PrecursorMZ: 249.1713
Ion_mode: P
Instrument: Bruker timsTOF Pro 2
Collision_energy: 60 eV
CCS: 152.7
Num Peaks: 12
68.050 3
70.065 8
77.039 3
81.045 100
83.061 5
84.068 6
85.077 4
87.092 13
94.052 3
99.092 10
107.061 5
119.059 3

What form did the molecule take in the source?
[M+H]+
Chemical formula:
C13H20N4O
SMILES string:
O=C(Cn1cccn1)N1CCN(CC2CC2)CC1
